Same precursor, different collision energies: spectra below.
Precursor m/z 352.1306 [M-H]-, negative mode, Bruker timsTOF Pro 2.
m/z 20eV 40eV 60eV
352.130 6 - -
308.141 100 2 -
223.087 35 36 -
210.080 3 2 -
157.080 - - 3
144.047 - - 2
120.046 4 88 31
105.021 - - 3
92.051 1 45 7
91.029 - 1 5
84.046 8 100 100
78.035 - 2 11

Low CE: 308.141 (C18H18N3O2-) most intense. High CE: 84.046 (C4H6NO-) most intense.
{"fragments": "308.141 C18H18N3O2-, 223.087 C14H11N2O-, 92.051 C6H6N-, 84.046 C4H6NO-, 78.035 C5H4N-", "formula": "C19H19N3O4", "smiles": "O=C(O)c1cccc(C(=O)NC(CN2CCCC2=O)c2ccccc2)n1"}
